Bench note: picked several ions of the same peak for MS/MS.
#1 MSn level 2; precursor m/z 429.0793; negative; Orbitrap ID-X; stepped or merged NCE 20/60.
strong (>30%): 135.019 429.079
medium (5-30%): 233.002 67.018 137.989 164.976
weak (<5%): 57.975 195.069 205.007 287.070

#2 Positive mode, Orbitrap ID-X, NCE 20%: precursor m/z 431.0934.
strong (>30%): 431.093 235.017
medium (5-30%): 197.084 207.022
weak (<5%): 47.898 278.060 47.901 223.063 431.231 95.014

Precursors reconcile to 430.0866 from 429.0793 as [M-H]-, 430.0861 from 431.0934 as [M+H]+.
Which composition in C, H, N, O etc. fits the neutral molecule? C20H19ClN4O3S
Which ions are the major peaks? from the [M+H]+ precursor, 235.017 C10H7N2O3S+, 207.022 C9H7N2O2S+, 197.084 C10H14ClN2+
Can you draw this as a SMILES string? O=C(Nc1nc(CC(=O)N2CCN(c3cccc(Cl)c3)CC2)cs1)c1ccco1
